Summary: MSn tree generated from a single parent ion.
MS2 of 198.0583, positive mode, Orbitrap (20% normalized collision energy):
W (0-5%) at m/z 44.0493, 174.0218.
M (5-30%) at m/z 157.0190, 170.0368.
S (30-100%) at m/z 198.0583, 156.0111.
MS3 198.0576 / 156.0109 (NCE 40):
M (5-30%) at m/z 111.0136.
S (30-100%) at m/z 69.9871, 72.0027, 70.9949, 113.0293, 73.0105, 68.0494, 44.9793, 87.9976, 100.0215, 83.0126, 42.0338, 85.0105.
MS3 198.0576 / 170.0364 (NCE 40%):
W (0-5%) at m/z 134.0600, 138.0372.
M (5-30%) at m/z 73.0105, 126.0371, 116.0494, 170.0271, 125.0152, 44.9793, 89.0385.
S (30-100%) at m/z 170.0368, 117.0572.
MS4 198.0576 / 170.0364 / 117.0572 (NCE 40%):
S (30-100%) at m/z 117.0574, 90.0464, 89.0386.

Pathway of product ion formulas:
C9H12NO2S+, minus C3H6 gives C6H6NO2S+
Adduct: [M+H]+
Formula: C9H11NO2S
Smiles: Cc1nc(CC2CC2)sc1C(=O)O
